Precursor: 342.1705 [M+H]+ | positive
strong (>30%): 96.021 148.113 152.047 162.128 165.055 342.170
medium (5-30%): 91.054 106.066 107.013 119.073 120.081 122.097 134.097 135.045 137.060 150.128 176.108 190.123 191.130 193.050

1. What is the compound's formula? C20H23NO4
2. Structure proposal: CCc1cccc(CC)c1NC(=O)COc1ccc2c(c1)OCCO2
3. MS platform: Bruker timsTOF Pro 2
4. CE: 20/40/60 eV combined
5. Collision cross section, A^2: 182.9
